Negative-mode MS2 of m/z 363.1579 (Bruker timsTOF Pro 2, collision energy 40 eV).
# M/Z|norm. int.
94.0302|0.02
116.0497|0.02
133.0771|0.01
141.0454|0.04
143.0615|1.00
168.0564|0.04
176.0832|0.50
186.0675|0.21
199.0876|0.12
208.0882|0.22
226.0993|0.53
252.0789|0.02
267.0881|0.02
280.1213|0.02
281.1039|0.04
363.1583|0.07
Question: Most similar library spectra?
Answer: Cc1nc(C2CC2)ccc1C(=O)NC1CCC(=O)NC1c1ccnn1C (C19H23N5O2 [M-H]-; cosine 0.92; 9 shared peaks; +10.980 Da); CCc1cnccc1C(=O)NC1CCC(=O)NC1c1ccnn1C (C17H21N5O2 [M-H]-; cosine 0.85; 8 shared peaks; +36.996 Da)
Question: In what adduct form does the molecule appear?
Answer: [M-H]-
Question: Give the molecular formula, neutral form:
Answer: C19H20N6O2
Question: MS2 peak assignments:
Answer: 281.1039 C15H13N4O2-; 226.0993 C13H12N3O-; 208.0882 C13H10N3-; 199.0876 C12H11N2O-; 186.0675 C10H8N3O-; 176.0832 C9H10N3O-; 168.0564 C10H6N3-; 143.0615 C9H7N2-
Question: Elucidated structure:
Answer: Cn1nccc1C1NC(=O)CCC1NC(=O)c1ccc(-n2cccn2)cc1
Question: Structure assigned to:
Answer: N-[(2R,3R)-2-(1-methyl-1H-pyrazol-5-yl)-6-oxopiperidin-3-yl]-4-(1H-pyrazol-1-yl)benzamide
